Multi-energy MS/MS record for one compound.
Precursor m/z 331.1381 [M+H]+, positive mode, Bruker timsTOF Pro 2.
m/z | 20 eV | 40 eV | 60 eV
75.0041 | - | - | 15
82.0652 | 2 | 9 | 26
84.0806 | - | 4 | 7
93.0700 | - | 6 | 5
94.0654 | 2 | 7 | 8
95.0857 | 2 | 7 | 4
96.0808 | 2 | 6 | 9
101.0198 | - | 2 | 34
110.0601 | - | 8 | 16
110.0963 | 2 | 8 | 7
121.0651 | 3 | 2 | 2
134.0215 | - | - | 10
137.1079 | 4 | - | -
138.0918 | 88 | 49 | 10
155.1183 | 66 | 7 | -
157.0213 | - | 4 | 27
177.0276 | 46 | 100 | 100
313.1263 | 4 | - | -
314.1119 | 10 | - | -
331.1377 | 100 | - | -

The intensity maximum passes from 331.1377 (C14H18F3N4O2+) at low energy to 177.0276 (C6H4F3N2O+) at high energy.
Fragments	177.0276 C6H4F3N2O+; 157.0213 C6H3F2N2O+; 155.1183 C8H15N2O+; 138.0918 C8H12NO+; 134.0215 C5H3F3N+; 110.0601 C6H8NO+; 82.0652 C5H8N+
Formula	C14H17F3N4O2
Smiles	C1CC(=O)NC2(CCC2)C1NC(=O)c1c(C(F)(F)F)n[nH]c1C
